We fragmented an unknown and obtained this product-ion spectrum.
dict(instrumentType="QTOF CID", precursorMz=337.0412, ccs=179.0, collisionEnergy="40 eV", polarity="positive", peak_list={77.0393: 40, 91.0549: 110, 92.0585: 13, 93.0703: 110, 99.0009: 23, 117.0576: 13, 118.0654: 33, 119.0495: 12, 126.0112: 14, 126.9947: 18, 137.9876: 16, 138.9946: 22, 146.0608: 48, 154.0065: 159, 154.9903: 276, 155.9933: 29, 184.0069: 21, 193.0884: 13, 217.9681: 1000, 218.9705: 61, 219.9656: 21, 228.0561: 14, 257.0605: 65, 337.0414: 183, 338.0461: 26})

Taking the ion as [M+H]+, the neutral mass is 337.0412 - 1.0073 = 336.0339 Da.
Accurate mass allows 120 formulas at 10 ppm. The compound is C15H13ClN2O3S (+1.1 ppm, 10 rings plus double bonds).
MS2 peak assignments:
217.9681 C7H5ClNO3S+, loss of C8H9N
154.0065 C7H5ClNO+, loss of C8H9NO2S
146.0608 C9H8NO+, loss of C6H6ClNO2S
93.0703 C7H9+, loss of C8H5ClN2O3S
91.0549 C7H7+, loss of C8H7ClN2O3S; benzyl/tropylium
Suggested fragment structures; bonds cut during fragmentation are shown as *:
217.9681 *C(=O)c1ccc(S(N)(=O)=O)cc1Cl
146.0608 *C(=O)N1Cc2ccccc2C1
Formula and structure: C15H13ClN2O3S; O=C(c1ccc(S(N)(=O)=O)cc1Cl)N1Cc2ccccc2C1
